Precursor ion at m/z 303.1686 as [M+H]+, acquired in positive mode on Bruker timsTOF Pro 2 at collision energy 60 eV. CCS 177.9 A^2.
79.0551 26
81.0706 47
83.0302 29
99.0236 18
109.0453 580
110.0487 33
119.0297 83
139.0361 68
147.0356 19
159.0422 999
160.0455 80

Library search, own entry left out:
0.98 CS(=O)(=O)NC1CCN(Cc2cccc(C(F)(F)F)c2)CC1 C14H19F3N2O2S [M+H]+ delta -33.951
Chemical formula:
C15H21F3N2O
Write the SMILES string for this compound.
CC(C)CC(CN)C(=O)NCc1ccc(C(F)(F)F)cc1
Compound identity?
2-(aminomethyl)-4-methyl-N-{[4-(trifluoromethyl)phenyl]methyl}pentanamide
